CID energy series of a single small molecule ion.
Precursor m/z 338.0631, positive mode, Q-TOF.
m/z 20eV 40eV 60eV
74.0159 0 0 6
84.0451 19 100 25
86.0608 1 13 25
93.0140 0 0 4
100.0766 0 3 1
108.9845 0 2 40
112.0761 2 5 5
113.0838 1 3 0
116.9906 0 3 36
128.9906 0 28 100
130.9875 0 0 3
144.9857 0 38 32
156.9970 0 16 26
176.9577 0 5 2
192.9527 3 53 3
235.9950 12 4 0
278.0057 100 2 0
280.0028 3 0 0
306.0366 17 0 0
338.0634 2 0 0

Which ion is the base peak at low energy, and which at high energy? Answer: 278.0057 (C10H10ClFNO3S+) and 128.9906 (C6H3ClF+), respectively.
How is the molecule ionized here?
[M+H]+
Q: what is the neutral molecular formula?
C13H17ClFNO4S
Structure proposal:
COCCC1COCCN1S(=O)(=O)c1c(F)cccc1Cl
Identify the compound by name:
4-(2-chloro-6-fluorobenzenesulfonyl)-3-(2-methoxyethyl)morpholine
